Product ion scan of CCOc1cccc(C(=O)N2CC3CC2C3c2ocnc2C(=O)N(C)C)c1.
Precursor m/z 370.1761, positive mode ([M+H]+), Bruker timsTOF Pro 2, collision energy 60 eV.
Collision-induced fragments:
77.0394: 52 <C6H5+>
91.0551: 41 <C7H7+>
93.0341: 38 <C6H5O+>
103.0549: 8 <C8H7+>
121.0299: 36 <C7H5O2+>
121.0655: 100 <C8H9O+>
134.0244: 21 <C7H4NO2+>
149.0614: 81 <C9H9O2+>
CCS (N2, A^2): 186.7
